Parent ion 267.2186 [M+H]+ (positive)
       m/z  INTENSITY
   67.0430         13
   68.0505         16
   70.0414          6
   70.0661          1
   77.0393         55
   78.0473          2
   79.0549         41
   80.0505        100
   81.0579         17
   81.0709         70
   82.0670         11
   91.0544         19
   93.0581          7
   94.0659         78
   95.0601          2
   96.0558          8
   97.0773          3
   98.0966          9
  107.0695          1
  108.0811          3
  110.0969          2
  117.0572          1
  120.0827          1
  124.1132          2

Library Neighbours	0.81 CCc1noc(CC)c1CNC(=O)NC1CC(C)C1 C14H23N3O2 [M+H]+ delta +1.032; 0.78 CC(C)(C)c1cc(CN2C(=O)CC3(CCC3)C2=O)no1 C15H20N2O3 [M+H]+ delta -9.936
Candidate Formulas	C11H27FN4O2 (-1.8 ppm), C14H26N4O (+2.5 ppm), C7H23FN10 (+8.3 ppm)
Formula	C14H26N4O
Fragments	94.0659 C6H8N+; 81.0709 C6H9+; 80.0505 C5H6N+; 79.0549 C6H7+; 77.0393 C6H5+
Smiles	CCCn1cc(C(C)NC2CCCCC2OC)nn1
Instrument	Bruker timsTOF Pro 2
Collision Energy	60 eV
Ccs	167.9
